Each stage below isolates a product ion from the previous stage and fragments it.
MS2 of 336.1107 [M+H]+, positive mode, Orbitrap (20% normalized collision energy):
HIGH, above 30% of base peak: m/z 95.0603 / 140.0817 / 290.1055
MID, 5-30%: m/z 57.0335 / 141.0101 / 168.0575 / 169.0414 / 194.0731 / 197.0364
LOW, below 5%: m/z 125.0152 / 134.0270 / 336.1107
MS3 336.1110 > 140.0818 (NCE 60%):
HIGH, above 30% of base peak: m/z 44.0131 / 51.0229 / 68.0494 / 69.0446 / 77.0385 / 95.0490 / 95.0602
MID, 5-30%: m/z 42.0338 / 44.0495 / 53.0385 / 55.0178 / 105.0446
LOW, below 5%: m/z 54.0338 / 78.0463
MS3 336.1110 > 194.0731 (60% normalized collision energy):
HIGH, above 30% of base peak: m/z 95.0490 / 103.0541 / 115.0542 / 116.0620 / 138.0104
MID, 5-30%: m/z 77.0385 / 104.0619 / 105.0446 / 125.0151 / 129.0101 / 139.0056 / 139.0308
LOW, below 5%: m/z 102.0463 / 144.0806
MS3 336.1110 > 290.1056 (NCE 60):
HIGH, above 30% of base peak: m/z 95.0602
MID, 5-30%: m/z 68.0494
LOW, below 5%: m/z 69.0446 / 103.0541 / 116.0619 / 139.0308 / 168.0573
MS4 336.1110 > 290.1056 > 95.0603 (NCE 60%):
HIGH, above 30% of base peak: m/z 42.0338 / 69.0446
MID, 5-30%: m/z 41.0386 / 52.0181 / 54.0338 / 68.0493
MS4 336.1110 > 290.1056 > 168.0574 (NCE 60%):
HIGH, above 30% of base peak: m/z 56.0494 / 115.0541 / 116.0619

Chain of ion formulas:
C16H19ClN3O3+ -(C10H9ClO2)-> C6H10N3O+
C16H19ClN3O3+ -(C5H6N2O3)-> C11H13ClN+
C16H19ClN3O3+ -(CH2O2)-> C15H17ClN3O+ -(C10H10ClNO)-> C5H7N2+
C16H19ClN3O3+ -(CH2O2)-> C15H17ClN3O+ -(C6H6N2O)-> C9H11ClN+
formula: C16H18ClN3O3
smiles: CCC(NC(=O)C(C)n1cccn1)(C(=O)O)c1ccc(Cl)cc1
name: 2-(4-chlorophenyl)-2-[2-(1H-pyrazol-1-yl)propanamido]butanoic acid
